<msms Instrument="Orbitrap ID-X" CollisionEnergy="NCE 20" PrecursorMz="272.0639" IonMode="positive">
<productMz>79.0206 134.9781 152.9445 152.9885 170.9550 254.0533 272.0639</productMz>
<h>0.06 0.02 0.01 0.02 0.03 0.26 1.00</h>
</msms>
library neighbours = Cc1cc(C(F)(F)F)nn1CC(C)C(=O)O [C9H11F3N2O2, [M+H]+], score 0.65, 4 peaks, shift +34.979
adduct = [M+H]+
neutral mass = 271.0569
formula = C11H8F3N3O2
fragments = 254.0533 C11H7F3N3O+
neutral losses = H2O (water) to 254.0533
smiles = c1(C(F)(F)F)cc(C2CC2)nc2c(C(=O)O)cnn12
